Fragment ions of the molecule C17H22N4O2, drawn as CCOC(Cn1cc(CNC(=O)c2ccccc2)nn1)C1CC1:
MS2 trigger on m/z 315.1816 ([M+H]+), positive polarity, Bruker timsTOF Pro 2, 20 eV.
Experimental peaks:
mz 269.140 | intensity 100; mz 315.182 | intensity 59; mz 105.034 | intensity 35; mz 99.081 | intensity 28; mz 120.081 | intensity 15; mz 203.093 | intensity 7; mz 158.060 | intensity 7; mz 138.092 | intensity 6
Ion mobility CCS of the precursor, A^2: 181.2
